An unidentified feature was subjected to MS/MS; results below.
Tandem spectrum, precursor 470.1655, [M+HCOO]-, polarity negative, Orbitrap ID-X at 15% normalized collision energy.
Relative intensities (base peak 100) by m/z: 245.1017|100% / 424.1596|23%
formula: C19H22F3N5O3
smiles: COc1ccc(NC(=O)N2CCC(Nc3cc(C(F)(F)F)ncn3)CC2)cc1OC
